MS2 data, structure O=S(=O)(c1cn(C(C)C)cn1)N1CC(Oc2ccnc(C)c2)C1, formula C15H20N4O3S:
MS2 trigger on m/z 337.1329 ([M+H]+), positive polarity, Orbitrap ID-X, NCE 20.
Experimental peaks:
228.080;1000
337.133;492
191.049;294
123.092;181
282.091;60
186.033;44
157.043;33
